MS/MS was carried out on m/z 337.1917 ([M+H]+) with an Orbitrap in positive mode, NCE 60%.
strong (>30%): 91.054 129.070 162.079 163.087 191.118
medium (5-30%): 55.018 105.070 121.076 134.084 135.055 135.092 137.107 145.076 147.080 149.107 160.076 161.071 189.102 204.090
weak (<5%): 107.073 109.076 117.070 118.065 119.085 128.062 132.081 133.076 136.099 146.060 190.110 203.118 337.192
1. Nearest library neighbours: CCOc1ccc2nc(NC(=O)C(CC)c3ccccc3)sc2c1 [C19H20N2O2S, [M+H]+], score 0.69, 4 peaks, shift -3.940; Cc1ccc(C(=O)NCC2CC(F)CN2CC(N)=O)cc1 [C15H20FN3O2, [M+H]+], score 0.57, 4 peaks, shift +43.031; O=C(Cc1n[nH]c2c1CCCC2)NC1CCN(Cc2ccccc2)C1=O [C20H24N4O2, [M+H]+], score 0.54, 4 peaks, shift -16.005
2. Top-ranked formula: C21H24N2O2
3. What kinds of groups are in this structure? amide; lactam; benzene ring
4. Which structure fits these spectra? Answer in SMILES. CCN1C(=O)CCc2cc(NC(=O)CCCc3ccccc3)ccc21
